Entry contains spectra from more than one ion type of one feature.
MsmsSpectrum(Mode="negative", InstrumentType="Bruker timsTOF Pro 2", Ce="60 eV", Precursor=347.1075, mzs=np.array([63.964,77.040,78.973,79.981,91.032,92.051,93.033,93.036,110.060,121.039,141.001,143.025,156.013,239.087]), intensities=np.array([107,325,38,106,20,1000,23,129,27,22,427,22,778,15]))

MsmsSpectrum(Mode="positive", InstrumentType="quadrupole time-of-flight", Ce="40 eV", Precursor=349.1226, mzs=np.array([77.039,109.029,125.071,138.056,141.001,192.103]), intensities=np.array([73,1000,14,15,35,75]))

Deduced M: 348.1148 from 347.1075 as [M-H]-, 348.1153 from 349.1226 as [M+H]+.
Formula	C17H20N2O4S
Fragments	from the [M-H]- precursor, 156.013 C6H6NO2S-, 141.001 C6H5O2S-, 92.051 C6H6N-, 77.040 C6H5-, 63.964 O2S-
Smiles	Cc1ccoc1C(=O)N1CCCC(NS(=O)(=O)c2ccccc2)C1
